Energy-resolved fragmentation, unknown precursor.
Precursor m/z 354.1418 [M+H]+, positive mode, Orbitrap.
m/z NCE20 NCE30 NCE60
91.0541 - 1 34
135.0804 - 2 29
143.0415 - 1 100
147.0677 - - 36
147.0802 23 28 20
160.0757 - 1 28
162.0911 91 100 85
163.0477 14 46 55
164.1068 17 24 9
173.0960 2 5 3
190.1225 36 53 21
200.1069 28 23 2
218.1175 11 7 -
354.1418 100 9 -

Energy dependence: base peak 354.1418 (C17H19F3N3O2+) at low CE -> 143.0415 (C6H5F2N2+) at high CE.
- Determine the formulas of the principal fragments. 218.1175 C13H16NO2+, 200.1069 C13H14NO+, 190.1225 C12H16NO+, 164.1068 C10H14NO+, 163.0477 C6H6F3N2+, 162.0911 C10H12NO+, 160.0757 C10H10NO+, 147.0802 C10H11O+
- Neutral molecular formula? C17H18F3N3O2
- SMILES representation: COc1cccc2c1CN(C(=O)C(C)n1ccc(C(F)(F)F)n1)CC2
